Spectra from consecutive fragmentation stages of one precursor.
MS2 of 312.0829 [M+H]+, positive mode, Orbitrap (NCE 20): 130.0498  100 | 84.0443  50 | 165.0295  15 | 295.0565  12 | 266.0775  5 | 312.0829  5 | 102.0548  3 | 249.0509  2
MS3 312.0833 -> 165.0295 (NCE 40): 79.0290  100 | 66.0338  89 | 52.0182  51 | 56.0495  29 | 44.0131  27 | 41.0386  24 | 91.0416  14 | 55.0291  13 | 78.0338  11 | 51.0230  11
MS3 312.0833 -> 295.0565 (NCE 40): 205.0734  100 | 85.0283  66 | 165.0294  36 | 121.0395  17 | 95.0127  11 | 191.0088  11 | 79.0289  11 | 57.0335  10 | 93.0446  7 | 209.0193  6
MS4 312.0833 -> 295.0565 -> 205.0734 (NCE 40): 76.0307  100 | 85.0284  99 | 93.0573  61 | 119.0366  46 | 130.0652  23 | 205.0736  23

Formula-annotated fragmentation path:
C12H14N3O7+ -(C5H9NO4)-> C7H5N2O3+
C12H14N3O7+ -(H3N)-> C12H11N2O7+ -(CNO4)-> C11H11NO3+
Suggest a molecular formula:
C12H13N3O7
SMILES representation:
NC(CCC(=O)Nc1ccc([N+](=O)[O-])c(C(=O)O)c1)C(=O)O
